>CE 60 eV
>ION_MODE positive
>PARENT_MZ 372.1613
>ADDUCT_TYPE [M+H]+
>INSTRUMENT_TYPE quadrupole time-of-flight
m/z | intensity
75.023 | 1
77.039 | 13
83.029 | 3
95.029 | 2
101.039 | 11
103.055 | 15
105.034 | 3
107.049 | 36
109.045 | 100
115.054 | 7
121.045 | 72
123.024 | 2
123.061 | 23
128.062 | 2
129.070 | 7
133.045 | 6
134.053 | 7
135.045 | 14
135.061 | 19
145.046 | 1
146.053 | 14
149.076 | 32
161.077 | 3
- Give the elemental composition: C21H22FNO4
- 2D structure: CN(Cc1ccc(C(=O)O)cc1)C(=O)C1(c2ccc(F)cc2)CCOCC1
